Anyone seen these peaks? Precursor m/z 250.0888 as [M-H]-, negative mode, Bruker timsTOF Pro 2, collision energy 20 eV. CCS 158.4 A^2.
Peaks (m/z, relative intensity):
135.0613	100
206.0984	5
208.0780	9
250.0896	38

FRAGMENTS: 208.0780 C11H11FNO2-, 206.0984 C12H13FNO-, 135.0613 C9H8F-
FORMULA: C13H14FNO3
GROUPS: carboxylic acid, amide, benzene ring, pyrrolidine, aryl fluoride
SMILES: c1ccc(F)cc1C1CN(C(C)=O)CC1C(=O)O
